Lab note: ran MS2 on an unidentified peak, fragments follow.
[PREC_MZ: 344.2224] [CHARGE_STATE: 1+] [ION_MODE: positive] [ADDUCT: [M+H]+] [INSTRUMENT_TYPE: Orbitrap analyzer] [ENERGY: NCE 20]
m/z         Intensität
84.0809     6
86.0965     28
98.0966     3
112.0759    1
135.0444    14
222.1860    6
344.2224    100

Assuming [M+H]+, what neutral mass results? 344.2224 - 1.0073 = 343.2151 Da.
With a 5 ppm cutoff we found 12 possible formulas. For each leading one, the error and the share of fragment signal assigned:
C14H29N7OS -0.9 ppm, 100%
C21H29NO3 +1.1 ppm, 100%
C16H30ClN5O +3.6 ppm, 100%
Tie-break: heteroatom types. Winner C21H29NO3 (+1.1 ppm, RDBE 8); runner-up C14H29N7OS needs more element kinds.
Here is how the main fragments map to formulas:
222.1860 C14H24NO+, loss of C7H6O2
135.0444 C8H7O2+, loss of C13H23NO
86.0965 C5H12N+, loss of C16H18O3
84.0809 C5H10N+, loss of C16H20O3; tetrahydropyridinium (piperidine type)
Putative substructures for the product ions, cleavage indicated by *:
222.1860 *C=CCCCCCCC(=O)N1CCCCC1
86.0965 *N1CCCCC1
84.0809 *N1CCCCC1
We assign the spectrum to Piperoleine B, formula C21H29NO3, SMILES O=C(CCCCCCC=Cc1ccc2c(c1)OCO2)N1CCCCC1.
NPClassifier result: Alkaloids; Lysine alkaloids; Piperidine alkaloids
